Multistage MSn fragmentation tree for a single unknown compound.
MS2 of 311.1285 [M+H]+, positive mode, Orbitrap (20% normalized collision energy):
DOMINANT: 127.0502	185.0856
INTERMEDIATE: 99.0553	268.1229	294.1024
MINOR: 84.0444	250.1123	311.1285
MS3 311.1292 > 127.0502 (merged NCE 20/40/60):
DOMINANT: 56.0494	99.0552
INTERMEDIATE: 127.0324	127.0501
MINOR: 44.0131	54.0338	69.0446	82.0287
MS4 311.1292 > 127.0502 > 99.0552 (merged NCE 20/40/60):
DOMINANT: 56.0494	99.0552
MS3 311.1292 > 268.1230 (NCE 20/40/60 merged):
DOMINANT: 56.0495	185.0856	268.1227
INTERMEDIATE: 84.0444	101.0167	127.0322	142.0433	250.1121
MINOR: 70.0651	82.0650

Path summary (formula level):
C12H19N6O2S+ -(C7H12N4S)-> C5H7N2O2+ -(CO)-> C4H7N2O+
C12H19N6O2S+ -(CHNO)-> C11H18N5OS+
Identify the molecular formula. C12H18N6O2S
Can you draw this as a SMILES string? Cc1nsc(N2CCN(C(=O)C3(NC(N)=O)CC3)CC2)n1
